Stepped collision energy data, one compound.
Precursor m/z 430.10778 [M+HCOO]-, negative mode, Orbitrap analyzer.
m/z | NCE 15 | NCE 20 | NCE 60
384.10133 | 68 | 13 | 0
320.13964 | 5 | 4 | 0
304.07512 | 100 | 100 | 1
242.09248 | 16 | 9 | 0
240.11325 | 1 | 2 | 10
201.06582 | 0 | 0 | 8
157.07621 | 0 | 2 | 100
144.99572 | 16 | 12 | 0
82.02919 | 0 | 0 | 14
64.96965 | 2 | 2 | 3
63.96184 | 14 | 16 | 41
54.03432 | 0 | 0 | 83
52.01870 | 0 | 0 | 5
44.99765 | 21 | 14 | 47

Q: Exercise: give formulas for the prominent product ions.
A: 384.10133 C19H18N3O4S-, 304.07512 C14H14N3O3S-, 82.02919 C4H4NO-, 63.96184 O2S-, 54.03432 C3H4N-
Q: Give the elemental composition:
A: C19H19N3O4S
Q: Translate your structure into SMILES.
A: c1(-c2cc(C(=O)N3CC(S(=O)(=O)Cc4ccco4)C3)n(C)n2)ccccc1
